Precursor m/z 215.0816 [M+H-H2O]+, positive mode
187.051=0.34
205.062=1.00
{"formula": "C12H12N2O3", "fragments": "187.051 C10H7N2O2+", "neutral_losses": "C2H4 (ethylene) to 187.051", "class": "Organoheterocyclic compounds > Diazanaphthalenes > Naphthyridines", "np_class": "Alkaloids > Nicotinic acid alkaloids > Pyridine alkaloids", "groups": "carboxylic acid; pyridine", "smiles": "CCn1cc(C(=O)O)c(=O)c2ccc(C)nc21", "name": "nalidixic acid", "reported_from": "Phaseolus vulgaris", "instrument": "Orbitrap ID-X", "collision_energy": "NCE 20%"}
